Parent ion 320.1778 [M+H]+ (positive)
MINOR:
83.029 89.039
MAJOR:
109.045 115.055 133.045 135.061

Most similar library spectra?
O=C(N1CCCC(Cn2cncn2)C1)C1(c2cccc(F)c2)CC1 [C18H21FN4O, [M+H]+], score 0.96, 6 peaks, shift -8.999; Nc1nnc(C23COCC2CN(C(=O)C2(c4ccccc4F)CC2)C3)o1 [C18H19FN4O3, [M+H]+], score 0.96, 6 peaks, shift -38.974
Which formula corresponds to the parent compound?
C17H22FN3O2
The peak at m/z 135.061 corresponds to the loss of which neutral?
C8H15N3O2
Annotated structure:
Fc1ccc(C2(C(=O)N3CCN(CC(=O)NC)CC3)CC2)cc1
Which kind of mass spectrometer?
Bruker timsTOF Pro 2
Which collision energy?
60 eV
CCS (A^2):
178.3
